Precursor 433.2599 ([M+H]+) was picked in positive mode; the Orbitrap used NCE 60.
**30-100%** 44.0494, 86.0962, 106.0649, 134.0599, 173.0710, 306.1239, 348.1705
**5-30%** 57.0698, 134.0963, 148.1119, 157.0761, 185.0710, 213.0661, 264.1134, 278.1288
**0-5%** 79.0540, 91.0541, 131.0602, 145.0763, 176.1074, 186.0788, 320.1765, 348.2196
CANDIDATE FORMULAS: C17H34FN8O2P (0.0 ppm), C26H32N4O2 (+0.2 ppm), C24H37N2O3P (-3.6 ppm), C21H40F4S2 (+4.3 ppm), C19H37FN6S2 (+4.9 ppm); 44 CHNOPSFCl formulas within 5 ppm
FORMULA: C26H32N4O2
PRECURSOR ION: C26H33N4O2+
DIAGNOSTIC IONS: 57.0698 = butyl cation
SMILES: n1(CC(=O)N(c2ccccc2)C(C)C)c(C2CC(=O)N(CCCC)C2)nc2ccccc21
